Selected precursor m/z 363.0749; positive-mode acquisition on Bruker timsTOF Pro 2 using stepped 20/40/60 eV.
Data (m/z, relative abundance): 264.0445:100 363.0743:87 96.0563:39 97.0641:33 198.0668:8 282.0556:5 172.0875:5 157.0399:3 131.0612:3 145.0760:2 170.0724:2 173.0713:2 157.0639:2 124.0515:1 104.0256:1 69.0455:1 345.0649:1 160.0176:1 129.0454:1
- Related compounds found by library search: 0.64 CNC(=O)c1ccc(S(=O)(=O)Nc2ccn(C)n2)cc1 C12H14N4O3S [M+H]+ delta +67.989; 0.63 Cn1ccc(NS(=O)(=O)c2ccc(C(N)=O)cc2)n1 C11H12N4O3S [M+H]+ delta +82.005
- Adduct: [M+H]+
- Neutral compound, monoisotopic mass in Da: 362.0660
- what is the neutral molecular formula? C13H13F3N4O3S
- Which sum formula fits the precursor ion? C13H14F3N4O3S+
- Notes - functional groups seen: amide; sulfonamide; benzene ring; pyrazole; trifluoromethyl
- Translate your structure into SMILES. c1ccc(C(=O)NCC(F)(F)F)cc1S(=O)(=O)Nc1ccn(C)n1
